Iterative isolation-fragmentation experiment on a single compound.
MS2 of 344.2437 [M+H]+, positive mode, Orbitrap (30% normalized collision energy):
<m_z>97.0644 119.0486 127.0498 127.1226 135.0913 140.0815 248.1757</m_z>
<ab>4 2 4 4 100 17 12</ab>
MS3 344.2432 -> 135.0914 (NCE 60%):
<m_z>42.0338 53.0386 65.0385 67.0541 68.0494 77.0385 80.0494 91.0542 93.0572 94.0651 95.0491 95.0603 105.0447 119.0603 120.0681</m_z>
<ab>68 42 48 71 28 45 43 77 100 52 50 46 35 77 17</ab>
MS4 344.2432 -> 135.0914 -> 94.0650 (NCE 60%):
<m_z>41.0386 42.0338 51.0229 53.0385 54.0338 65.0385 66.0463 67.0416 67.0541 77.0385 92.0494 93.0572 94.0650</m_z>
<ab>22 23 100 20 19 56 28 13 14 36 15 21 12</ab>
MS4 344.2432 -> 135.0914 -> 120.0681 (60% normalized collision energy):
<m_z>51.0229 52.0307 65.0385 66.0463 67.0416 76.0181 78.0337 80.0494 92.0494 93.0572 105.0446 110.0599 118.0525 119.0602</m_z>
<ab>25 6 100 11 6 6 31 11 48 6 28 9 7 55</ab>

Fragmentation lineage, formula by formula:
C19H30N5O+ -(C11H19N3O)-> C8H11N2+ -(C2H3N)-> C6H8N+
C19H30N5O+ -(C11H19N3O)-> C8H11N2+ -(CH3)-> C7H8N2+
1. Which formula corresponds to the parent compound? C19H29N5O
2. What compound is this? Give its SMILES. c1(C(=O)N(C)C2CCCc3c2cnn3C)cc(C)nn1C(CC)CC
